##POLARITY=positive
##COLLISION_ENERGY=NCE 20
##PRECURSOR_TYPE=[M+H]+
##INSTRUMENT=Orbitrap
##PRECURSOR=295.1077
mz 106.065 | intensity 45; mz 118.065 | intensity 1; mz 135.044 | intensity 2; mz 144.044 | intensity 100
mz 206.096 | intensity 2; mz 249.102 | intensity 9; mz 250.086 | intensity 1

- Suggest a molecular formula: C17H14N2O3
- Peak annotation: 249.102 C16H13N2O+; 144.044 C9H6NO+; 106.065 C7H8N+
- Enter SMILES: O=C(O)C(NC(=O)c1cc2ccccc2[nH]1)c1ccccc1
